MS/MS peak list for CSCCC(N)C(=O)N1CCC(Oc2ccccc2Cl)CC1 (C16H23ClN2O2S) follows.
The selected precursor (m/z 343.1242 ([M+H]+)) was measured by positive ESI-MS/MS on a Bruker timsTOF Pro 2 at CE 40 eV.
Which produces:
strong (>30%): 84.0811 [C5H10N+] 104.0536 [C4H10NS+] 212.0837 [C11H15ClNO+]
medium (5-30%): 295.1212 [C15H20ClN2O2+] 82.0655 [C5H8N+] 139.0874 [C7H11N2O+]
weak (<5%): 111.0921 [C6H11N2+] 267.0895 [C13H16ClN2O2+] 112.0765 [C6H10NO+] 210.0686 [C11H13ClNO+] 61.0108 [C2H5S+] 168.1267 [C9H16N2O+] 85.0396 [C3H5N2O+] 167.1180 [C9H15N2O+]
Collision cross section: 177.7
